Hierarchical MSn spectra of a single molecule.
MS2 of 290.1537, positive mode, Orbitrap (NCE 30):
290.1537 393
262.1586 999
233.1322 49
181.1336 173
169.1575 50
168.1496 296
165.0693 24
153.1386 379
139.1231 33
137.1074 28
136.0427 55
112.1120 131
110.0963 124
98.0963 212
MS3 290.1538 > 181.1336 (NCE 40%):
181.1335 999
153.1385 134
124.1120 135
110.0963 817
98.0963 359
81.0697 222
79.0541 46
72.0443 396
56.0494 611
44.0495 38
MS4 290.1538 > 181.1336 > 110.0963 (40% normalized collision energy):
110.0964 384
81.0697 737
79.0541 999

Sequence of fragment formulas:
C12H24N3O3S+ -(C2H7NO2S)-> C10H17N2O+ -(C3H5NO)-> C7H12N+
Adduct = [M+H]+
Formula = C12H23N3O3S
Smiles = C(C)S(=O)(=O)NCCN1CC(=O)NC2CCCCC21
